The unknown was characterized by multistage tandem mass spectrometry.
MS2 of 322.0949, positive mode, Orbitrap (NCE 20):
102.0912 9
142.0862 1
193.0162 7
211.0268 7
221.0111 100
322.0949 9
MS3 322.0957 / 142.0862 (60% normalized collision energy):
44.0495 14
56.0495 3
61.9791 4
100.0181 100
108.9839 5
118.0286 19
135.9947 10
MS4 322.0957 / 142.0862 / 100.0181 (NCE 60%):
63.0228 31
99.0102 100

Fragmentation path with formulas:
C15H17ClN3O3+, minus C8H5ClN2O gives C7H12NO2+, minus H10O2 gives C7H2N+
Anyone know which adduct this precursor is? [M+H]+
Neutral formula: C15H16ClN3O3
Predicted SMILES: O=C(Cn1cnc2cc(Cl)ccc2c1=O)NCC1CCCO1
